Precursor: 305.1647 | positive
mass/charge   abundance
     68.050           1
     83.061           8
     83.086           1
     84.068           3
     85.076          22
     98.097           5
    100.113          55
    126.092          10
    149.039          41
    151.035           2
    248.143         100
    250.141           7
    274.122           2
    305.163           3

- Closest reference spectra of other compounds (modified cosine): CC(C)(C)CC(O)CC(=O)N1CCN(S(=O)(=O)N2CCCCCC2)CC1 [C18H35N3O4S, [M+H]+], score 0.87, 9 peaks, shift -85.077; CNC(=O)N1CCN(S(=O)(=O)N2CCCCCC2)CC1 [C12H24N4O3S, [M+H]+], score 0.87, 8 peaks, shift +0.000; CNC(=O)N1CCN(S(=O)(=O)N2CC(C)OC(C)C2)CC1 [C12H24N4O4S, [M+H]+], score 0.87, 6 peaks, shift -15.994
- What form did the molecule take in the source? [M+H]+
- Neutral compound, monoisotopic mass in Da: 304.1569
- Possible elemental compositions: C12H21F5N2O (+0.1 ppm), C12H24N4O3S (+1.7 ppm), C12H24F4N2S (-7.3 ppm), C13H25N2O4P (+7.3 ppm), C14H22F2N2O3 (-8.0 ppm); 23 CHNOPSFCl formulas within 10 ppm
- Which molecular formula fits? C12H24N4O3S
- Top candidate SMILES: CNC(=O)N1CCN(S(=O)(=O)N2CCC(C)CC2)CC1
- Which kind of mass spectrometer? Bruker timsTOF Pro 2
- Collision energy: 20/40/60 eV combined
- CCS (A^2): 164.9
